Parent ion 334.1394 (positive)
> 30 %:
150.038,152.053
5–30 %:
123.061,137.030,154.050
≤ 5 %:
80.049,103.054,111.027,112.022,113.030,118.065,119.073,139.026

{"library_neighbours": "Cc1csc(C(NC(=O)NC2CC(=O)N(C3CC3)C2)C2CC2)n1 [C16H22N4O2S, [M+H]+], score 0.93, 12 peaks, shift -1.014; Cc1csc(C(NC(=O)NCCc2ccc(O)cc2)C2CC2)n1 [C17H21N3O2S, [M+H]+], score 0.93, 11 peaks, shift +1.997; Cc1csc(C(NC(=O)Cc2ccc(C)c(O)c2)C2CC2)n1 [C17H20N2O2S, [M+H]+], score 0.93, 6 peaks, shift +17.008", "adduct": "[M+H]+", "neutral_mass": "333.1311", "formula": "C17H20FN3OS", "fragments": "150.038 C8H8NS+, 137.030 C7H7NS+, 123.061 C8H8F+", "smiles": "Cc1csc(C(NC(=O)NC(C)c2ccc(F)cc2)C2CC2)n1", "name": "3-[cyclopropyl(4-methyl-1,3-thiazol-2-yl)methyl]-1-[1-(4-fluorophenyl)ethyl]urea", "instrument": "Bruker timsTOF Pro 2", "collision_energy": "40 eV", "ccs": "175.6"}
